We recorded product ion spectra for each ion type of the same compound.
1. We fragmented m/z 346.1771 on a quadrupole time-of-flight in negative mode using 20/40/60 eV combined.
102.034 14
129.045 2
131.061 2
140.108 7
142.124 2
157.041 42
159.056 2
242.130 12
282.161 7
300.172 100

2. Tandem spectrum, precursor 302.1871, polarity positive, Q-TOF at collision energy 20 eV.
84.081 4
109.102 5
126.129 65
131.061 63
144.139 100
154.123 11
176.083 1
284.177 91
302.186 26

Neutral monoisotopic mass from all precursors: 301.1789 from 346.1771 as [M+HCOO]-; 301.1798 from 302.1871 as [M+H]+.
Suggest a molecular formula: C17H23N3O2. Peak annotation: from the [M+HCOO]- precursor, 300.172 C17H22N3O2-; 282.161 C17H20N3O-; 242.130 C14H16N3O-; 157.041 C9H5N2O-; 102.034 C7H4N-. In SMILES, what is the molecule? CCC(O)C1CCCCN1C(=O)CNc1ccc(C#N)cc1. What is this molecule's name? 4-({2-[2-(1-hydroxypropyl)piperidin-1-yl]-2-oxoethyl}amino)benzonitrile.
